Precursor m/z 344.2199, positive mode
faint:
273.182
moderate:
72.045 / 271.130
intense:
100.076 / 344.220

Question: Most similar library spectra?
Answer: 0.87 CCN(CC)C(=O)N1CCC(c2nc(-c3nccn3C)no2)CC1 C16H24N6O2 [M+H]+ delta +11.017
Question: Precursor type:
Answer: [M+H]+
Question: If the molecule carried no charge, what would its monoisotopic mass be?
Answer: 343.2121
Question: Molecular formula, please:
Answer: C17H25N7O
Question: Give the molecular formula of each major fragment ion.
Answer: 271.130 C13H15N6O+; 100.076 C5H10NO+; 72.045 C3H6NO+
Question: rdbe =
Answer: 9
Question: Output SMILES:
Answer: c1cc(C)nn1-c1ccc(N2CCN(C(=O)N(CC)CC)CC2)nn1
Question: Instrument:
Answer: Bruker timsTOF Pro 2
Question: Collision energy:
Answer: 20 eV
Question: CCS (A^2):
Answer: 182.3
